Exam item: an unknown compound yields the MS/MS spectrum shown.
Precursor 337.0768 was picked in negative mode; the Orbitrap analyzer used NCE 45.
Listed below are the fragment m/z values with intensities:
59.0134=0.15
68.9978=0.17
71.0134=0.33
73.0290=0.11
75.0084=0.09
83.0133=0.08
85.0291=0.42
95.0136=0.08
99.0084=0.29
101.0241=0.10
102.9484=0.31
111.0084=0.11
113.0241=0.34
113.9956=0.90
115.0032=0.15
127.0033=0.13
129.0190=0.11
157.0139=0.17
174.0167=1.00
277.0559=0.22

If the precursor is [M-H]-, then M = 337.0768 + 1.0073 = 338.0841 Da.
Only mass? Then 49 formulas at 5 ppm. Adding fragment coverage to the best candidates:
C12H17F2N2O5P -0.7 ppm, 75%
C11H13F3N4O5 +0.8 ppm, 94%
C13H17ClF2N2O4 -1.2 ppm, 75%
C13H19FO7S +1.6 ppm, 90%
C12H18O11 -2.5 ppm, 94%
Rather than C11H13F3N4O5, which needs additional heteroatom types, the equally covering C12H18O11 is selected (-2.5 ppm, RDBE 4).
Diagnostic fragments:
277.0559 C10H13O9-, loss of C2H4O2
174.0167 C6H6O6-, loss of C6H11O5
157.0139 C6H5O5-, loss of a hexose (C6H12O6)
113.9956 C4H2O4-, loss of C8H15O7
113.0241 C5H5O3-, loss of C7H12O8; hexuronic-acid or hexose ring fragment
99.0084 C4H3O3-, loss of C8H14O8
85.0291 C4H5O2-, loss of C8H12O9
71.0134 C3H3O2-, loss of C9H14O9
68.9978 C3HO2-, loss of C9H16O9
Fragment-to-structure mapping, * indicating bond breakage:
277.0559 *C1OC(=O)C(OC2OC(CO)C(O)C(O)C2O)=C1O
174.0167 *OC1=C(O)C(C(O)CO)OC1=O
157.0139 *C1=C(O)C(C(O)CO)OC1=O
113.9956 *OC1=C(O)C(*)OC1=O
To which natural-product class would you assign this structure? Carbohydrates > Saccharides
Organisms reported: Lycium barbarum
The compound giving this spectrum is ascorbyl glucoside, C12H18O11, SMILES O=C1OC(C(O)CO)C(O)=C1OC1OC(CO)C(O)C(O)C1O.
Can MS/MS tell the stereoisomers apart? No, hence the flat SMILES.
